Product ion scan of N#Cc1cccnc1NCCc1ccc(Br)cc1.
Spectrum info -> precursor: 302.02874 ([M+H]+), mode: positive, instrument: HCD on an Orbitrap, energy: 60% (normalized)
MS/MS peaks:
mz <- c(78.04604, 103.05390, 104.06171, 182.98053)
intensity <- c(60, 82, 1000, 73)
